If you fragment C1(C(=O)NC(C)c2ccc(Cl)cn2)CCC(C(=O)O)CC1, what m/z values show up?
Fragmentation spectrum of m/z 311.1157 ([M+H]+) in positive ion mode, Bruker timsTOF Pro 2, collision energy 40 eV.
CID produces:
masses: [79.0549, 81.0706, 104.0500, 109.0653, 111.9954, 127.0757, 140.0264, 157.0533]
heights: [0.09, 0.72, 0.03, 0.09, 0.03, 0.04, 1.00, 0.03]
ion: ["C6H7+", "C6H9+", "C7H6N+", "C7H9O+", "C5H3ClN+", "C7H11O2+", "C7H7ClN+", "C7H10ClN2+"]
CCS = 177.7
